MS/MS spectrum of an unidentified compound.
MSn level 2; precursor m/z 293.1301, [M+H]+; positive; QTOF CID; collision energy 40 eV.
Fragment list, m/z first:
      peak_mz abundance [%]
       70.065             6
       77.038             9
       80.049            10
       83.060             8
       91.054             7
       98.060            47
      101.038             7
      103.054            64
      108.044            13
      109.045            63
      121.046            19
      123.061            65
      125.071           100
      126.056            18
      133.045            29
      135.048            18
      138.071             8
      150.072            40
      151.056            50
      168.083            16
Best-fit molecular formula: C15H17FN2O3
Compound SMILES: O=C1CC(C(=O)NC2(c3ccccc3F)COC2)CCN1
